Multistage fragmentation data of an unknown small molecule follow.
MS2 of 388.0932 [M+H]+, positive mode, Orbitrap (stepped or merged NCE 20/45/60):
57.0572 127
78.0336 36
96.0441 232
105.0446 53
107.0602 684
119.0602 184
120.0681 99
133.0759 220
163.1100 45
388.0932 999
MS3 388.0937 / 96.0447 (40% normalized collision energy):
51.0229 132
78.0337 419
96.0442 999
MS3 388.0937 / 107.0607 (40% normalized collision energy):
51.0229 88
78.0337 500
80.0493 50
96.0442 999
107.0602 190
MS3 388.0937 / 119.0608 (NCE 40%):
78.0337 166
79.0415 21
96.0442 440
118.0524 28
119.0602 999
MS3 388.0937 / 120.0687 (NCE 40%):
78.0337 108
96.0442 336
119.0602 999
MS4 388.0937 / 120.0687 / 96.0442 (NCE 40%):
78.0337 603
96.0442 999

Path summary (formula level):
C16H17F3N3O3S+, minus C10H10F3NO3S gives C6H7N2+
C16H17F3N3O3S+, minus C9H10F3NO3S gives C7H7N2+
C16H17F3N3O3S+, minus C9H9F3NO3S gives C7H8N2+
1. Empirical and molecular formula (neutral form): C16H16F3N3O3S
2. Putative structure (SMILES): CN(C1CN(c2ccccn2)C1)S(=O)(=O)c1ccccc1OC(F)(F)F
